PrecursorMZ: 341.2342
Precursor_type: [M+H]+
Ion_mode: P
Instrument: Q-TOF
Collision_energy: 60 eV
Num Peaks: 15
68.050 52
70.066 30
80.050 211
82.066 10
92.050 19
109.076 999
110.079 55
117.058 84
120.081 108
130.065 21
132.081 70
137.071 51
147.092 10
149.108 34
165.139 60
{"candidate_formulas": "C20H28N4O (+1.8 ppm), C18H33N2O2P (-3.1 ppm), C15H28F4N4 (+5.6 ppm), C15H34FN2O3P (-6.4 ppm); 21 CHNOPSFCl formulas within 10 ppm", "formula": "C20H28N4O", "smiles": "Cc1nn(CC(C)C)c(C)c1CC(=O)N1CCCC1c1ccccn1"}
